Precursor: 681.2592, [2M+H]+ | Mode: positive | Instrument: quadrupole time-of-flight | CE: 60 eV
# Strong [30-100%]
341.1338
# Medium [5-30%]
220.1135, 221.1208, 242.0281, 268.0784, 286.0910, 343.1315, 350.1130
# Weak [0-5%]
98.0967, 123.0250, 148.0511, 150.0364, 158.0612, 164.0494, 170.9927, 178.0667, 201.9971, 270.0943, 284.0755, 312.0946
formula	C16H21FN2O3S
groups	amide; sulfonamide; benzene ring; aryl fluoride
smiles	O=C(c1ccc(F)c(S(=O)(=O)NC2CC2)c1)N1CCCCCC1
